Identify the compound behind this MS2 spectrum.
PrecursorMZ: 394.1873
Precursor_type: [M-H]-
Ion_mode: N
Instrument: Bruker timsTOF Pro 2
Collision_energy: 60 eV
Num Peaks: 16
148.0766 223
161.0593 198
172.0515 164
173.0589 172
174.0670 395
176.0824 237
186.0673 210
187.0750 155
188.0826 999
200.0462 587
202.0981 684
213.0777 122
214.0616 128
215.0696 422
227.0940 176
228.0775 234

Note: [M-H]- assumed; M = 394.1873 + 1.0073 = 395.1946 Da.
Of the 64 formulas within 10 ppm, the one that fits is C21H25N5O3 (-2.9 ppm, RDBE 12).
My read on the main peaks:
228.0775 C12H10N3O2-, loss of C9H14N2O
202.0981 C11H12N3O-, loss of C10H12N2O2
188.0826 C10H10N3O-, loss of C11H14N2O2
176.0824 C9H10N3O-, loss of C12H14N2O2
174.0670 C9H8N3O-, loss of C12H16N2O2
Observed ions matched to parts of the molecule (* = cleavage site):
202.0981 *CCc1c(C)c2c(C)nn(C)c2[nH]c1=O
188.0826 *Cc1c(C)c2c(C)nn(C)c2[nH]c1=O
176.0824 *c1c(C)c2c(C)nn(C)c2[nH]c1=O
174.0670 *c1c(C)c2c(C)nn(C)c2[nH]c1=O
What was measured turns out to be CNC(=O)c1cccc(CNC(=O)CCc2c(C)c3c(C)nn(C)c3[nH]c2=O)c1, i.e. C21H25N5O3.
